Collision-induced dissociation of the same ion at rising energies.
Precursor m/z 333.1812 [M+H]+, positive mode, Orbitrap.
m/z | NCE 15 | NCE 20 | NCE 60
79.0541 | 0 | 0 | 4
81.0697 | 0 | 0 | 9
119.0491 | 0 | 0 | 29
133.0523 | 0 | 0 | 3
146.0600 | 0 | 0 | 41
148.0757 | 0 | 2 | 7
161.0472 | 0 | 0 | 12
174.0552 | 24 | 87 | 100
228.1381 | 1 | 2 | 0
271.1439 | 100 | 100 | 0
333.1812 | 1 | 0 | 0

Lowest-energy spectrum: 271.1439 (C16H19N2O2+) on top. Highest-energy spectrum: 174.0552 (C10H8NO2+) on top.
Fragments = 271.1439 C16H19N2O2+; 174.0552 C10H8NO2+; 161.0472 C9H7NO2+; 146.0600 C9H8NO+
Formula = C18H24N2O4
Name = N-((1-(2-hydroxyethoxy)cyclopentyl)methyl)-6-methoxy-1H-indole-2-carboxamide
Smiles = COc1ccc2cc(C(=O)NCC3(OCCO)CCCC3)[nH]c2c1
